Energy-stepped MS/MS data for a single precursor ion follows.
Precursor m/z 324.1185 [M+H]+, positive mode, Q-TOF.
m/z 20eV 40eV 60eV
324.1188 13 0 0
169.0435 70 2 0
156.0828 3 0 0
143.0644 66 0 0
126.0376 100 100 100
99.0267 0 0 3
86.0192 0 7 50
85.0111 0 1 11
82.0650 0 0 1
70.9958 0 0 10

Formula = C15H18FN3O2S
Smiles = Cc1nc(CNC(=O)NCCOc2cccc(F)c2)sc1C
